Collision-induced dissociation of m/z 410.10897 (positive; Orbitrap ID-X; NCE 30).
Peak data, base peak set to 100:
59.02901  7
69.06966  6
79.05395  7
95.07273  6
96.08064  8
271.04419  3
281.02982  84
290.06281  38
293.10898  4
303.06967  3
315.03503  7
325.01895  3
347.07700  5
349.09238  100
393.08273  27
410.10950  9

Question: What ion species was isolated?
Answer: [M+H]+
Question: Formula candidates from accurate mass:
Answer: C20H16FN5O2S (+2.0 ppm), C19H18ClF2N3O3 (+3.0 ppm), C14H23F4NO4S2 (+3.0 ppm), C15H17ClFN9S (+4.1 ppm); 94 CHNOPSFCl formulas within 5 ppm
Question: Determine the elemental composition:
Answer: C19H18ClF2N3O3
Question: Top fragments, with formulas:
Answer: 349.09238 C18H16ClF2N2O+, 290.06281 C15H10F2NO3+, 281.02982 C13H8ClF2N2O+
Question: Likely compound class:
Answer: Organoheterocyclic compounds > Quinolines and derivatives > Quinoline carboxylic acids
Question: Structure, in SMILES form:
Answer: NC1CN(c2c(F)cc3c(=O)c(C(=O)O)cn(C4CC4F)c3c2Cl)CC12CC2
Question: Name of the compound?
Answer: Sitafloxacin
